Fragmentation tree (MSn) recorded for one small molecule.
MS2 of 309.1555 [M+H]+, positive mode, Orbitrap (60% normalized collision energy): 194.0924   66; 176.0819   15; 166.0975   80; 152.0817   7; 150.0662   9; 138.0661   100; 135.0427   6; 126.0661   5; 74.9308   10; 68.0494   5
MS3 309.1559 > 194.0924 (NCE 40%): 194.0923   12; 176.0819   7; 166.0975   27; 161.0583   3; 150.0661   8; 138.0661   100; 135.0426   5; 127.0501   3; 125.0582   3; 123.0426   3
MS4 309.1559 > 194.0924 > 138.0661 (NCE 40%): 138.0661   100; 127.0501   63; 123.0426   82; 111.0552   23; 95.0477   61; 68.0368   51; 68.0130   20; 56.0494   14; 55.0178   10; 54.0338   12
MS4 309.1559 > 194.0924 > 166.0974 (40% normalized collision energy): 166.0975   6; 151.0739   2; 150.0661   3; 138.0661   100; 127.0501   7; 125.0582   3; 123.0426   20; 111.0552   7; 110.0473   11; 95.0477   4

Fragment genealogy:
C14H21N4O4+ -(C5H9NO2)-> C9H12N3O2+ -(C3H4O)-> C6H8N3O+
C14H21N4O4+ -(C5H9NO2)-> C9H12N3O2+ -(CO)-> C8H12N3O+
Candidate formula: C14H20N4O4
Candidate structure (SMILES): COc1cnc(N2CCOC(C(=O)N3CCOCC3)C2)nc1
